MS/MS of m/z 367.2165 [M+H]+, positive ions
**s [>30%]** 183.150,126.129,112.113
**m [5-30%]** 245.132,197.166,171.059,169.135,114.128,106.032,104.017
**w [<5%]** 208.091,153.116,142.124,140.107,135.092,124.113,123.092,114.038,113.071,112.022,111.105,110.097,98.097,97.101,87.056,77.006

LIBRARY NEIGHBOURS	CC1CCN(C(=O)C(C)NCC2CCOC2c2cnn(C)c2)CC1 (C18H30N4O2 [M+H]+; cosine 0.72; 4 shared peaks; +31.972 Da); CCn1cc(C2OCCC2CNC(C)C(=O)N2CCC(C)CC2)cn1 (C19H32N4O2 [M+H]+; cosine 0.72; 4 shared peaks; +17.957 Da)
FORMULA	C18H30N4O2S
FRAGMENTS	183.150 C10H19N2O+; 126.129 C8H16N+; 112.113 C7H14N+
GROUPS	amide, tertiary amine, piperidine, pyrazole
SMILES	CCn1cc(C2CS(=O)CCN2CC(=O)N2C(C)CCCC2C)cn1
INSTRUMENT	Bruker timsTOF Pro 2
COLLISION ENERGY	40 eV
CCS	186.1
